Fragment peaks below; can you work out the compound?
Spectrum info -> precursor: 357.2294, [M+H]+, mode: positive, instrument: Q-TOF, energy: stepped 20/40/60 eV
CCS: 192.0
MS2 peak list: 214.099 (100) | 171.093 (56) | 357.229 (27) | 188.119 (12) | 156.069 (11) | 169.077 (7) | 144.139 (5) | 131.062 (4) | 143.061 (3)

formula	C20H28N4O2
smiles	CC1(CNC(=O)NCc2nc3ccccc3n2C2CC2)CCCCC1O
